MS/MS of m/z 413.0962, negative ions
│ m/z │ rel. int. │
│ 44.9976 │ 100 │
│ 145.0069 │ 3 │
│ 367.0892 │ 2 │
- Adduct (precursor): [M+HCOO]-
- Exact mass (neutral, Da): 368.0977
- Which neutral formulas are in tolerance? C13H14F2N8OS (+0.2 ppm), C15H20N4O3S2 (+0.9 ppm), C9H17ClF4N6O3 (-1.9 ppm), C13H25N2O4PS2 (-3.6 ppm), C10H22ClFN2O9 (-4.9 ppm); 72 CHNOPSFCl formulas within 5 ppm
- Elemental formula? C15H20N4O3S2
- Looking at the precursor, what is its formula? C16H21N4O5S2-
- Structural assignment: Cn1ccnc1S(=O)(=O)C1CCN(C(=O)NCc2cccs2)CC1
- Instrument: Orbitrap ID-X
- Which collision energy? 20% (normalized)
